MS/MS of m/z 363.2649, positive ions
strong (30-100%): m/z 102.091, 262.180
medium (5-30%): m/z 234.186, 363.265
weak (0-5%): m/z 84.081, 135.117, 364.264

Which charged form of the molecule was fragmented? [M+H]+. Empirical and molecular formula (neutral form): C21H34N2O3. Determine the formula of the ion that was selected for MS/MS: C21H35N2O3+. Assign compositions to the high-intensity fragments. 262.180 C16H24NO2+, 234.186 C15H24NO+, 102.091 C5H12NO+, 84.081 C5H10N+. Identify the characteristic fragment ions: 84.081 = tetrahydropyridinium (piperidine type). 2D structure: CC(C)C(NC(=O)C12CC3CC(CC(C3)C1)C2)C(=O)N1CCC(O)CC1. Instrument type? Bruker timsTOF Pro 2. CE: 20 eV. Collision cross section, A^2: 193.5.
